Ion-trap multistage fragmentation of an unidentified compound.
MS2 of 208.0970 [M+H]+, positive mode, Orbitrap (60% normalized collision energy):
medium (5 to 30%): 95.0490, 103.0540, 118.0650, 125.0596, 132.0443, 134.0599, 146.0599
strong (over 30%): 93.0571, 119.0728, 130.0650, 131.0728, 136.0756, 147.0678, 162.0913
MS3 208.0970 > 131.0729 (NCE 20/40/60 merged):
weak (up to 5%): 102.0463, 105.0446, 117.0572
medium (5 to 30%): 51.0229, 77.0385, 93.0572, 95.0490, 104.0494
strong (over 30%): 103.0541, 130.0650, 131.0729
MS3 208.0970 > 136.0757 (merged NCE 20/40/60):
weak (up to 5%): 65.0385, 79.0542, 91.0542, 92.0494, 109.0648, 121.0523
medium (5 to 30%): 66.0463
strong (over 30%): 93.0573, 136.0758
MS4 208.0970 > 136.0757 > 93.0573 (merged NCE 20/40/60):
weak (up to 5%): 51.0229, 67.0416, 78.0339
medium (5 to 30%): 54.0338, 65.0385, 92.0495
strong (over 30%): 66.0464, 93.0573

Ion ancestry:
C11H14NO3+ -(C2H5O3)-> C9H9N+
C11H14NO3+ -(C3H4O2)-> C8H10NO+ -(C2H3O)-> C6H7N+
Formula	C11H13NO3
Smiles	COc1ccc2c(c1)NC(C(=O)O)CC2
